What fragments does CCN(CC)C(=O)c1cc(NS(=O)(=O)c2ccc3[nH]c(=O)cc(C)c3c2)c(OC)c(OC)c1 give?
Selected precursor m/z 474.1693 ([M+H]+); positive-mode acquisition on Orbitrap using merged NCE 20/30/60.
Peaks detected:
110.0598:3.6
130.0651:5.2 <C9H8N+>
138.0550:100.0
150.0551:5.3 <C8H8NO2+>
151.0628:9.8 <C8H9NO2+>
152.0707:3.6 <C8H10NO2+>
153.0785:51.3 <C8H11NO2+>
168.0659:6.0
170.0815:5.9
174.0552:5.4
180.0658:26.2 <C9H10NO3+>
180.1026:3.4 <C10H14NO2+>
181.0734:89.4 <C9H11NO3+>
222.0226:3.3 <C10H8NO3S+>
236.1163:2.9
237.1232:3.9 <C12H17N2O3+>
251.1393:13.1 <C13H19N2O3+>
252.1468:56.9 <C13H20N2O3+>
401.0808:55.3 <C19H17N2O6S+>
474.1702:8.5 <C23H28N3O6S+>
